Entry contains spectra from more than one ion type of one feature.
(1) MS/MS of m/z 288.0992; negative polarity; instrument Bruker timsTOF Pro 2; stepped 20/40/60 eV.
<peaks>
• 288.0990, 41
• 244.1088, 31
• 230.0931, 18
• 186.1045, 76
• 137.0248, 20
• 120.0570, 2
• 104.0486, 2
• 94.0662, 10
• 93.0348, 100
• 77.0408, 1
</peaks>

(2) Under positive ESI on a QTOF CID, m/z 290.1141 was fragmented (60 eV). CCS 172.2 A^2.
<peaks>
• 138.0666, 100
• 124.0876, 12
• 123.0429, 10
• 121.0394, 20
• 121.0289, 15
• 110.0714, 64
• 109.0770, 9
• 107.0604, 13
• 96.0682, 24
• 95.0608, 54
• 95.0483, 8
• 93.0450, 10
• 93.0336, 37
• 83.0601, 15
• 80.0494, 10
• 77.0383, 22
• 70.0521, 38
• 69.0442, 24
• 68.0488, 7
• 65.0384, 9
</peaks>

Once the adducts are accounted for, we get 289.1065 from 288.0992 as [M-H]-; 289.1068 from 290.1141 as [M+H]+.
MolecularFormula: C14H15N3O4
Formula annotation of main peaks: from the [M+H]+ precursor, 138.0666 C6H8N3O+, 110.0714 C5H8N3+, 96.0682 C5H8N2+, 95.0608 C5H7N2+, 93.0336 C6H5O+
Which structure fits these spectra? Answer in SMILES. Cc1n[nH]c(C)c1NC(=O)COc1cccc(C(=O)O)c1
